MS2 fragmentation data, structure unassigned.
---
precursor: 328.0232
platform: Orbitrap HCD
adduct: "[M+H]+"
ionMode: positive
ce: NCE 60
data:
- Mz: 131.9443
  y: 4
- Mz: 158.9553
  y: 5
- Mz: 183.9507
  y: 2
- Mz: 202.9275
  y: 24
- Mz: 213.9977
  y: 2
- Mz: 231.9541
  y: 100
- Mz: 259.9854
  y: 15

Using [M+H]+, the arithmetic 328.0232 - 1.0073 gives 327.0159 Da for M.
The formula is C11H14BrN5S (+1.8 ppm, RDBE 7).
Fragment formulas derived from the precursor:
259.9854 C8H11BrN3S+, loss of C3H4N2
231.9541 C6H7BrN3S+, loss of C5H8N2
202.9275 C5H4BrN2S+, loss of C6H11N3
158.9553 C4H4BrN2+, loss of C7H11N3S
Candidate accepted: CSc1ncc(Br)c(NCCCn2ccnc2)n1, C11H14BrN5S.
